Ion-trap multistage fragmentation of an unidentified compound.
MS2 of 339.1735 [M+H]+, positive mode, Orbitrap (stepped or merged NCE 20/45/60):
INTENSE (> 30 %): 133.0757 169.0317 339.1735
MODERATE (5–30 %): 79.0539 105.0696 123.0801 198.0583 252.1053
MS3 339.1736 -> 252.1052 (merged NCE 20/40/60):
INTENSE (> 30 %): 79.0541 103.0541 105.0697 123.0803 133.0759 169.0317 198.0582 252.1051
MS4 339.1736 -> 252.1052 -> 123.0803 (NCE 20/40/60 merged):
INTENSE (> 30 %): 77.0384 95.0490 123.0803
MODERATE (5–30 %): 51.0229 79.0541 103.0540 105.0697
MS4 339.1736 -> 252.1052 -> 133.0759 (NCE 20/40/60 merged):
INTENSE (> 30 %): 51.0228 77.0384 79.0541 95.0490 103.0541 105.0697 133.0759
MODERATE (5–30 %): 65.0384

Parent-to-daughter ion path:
C17H27N2O3S+ -(C4H9NO)-> C13H18NO2S+ -(C5H7NOS)-> C8H11O+
{"formula": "C17H26N2O3S", "smiles": "CCc1ccc(S(=O)(=O)N2CCC(N3CCC(O)C3)CC2)cc1"}
